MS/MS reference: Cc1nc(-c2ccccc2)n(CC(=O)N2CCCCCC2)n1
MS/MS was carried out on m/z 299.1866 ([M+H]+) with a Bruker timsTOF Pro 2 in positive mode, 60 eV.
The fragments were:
Tall (30-100%): 104.050	98.097 [C6H12N+]
Medium (5-30%): 172.088 [C10H10N3+]	112.112 [C7H14N+]	81.070 [C6H9+]	79.055 [C6H7+]	77.039 [C6H5+]
Short (0-5%): 160.087 [C9H10N3+]
